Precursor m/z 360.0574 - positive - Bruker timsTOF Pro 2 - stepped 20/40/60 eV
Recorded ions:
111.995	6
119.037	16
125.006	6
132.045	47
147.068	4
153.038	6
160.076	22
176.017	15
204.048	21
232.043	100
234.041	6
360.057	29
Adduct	[M+H]+
Neutral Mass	359.0495
Precursor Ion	C17H15ClN3O2S+
Fragments	232.043 C12H10NO2S+; 204.048 C11H10NOS+; 176.017 C9H6NOS+; 111.995 C5H3ClN+
Formula	C17H14ClN3O2S
Rdbe	12
Groups	amide; benzene ring; pyridine; thiazole; aryl chloride
Smiles	CCOc1ccc(-c2nc(C(=O)Nc3ccc(Cl)cn3)cs2)cc1
Name	N-(5-chloropyridin-2-yl)-2-(4-ethoxyphenyl)-1,3-thiazole-4-carboxamide
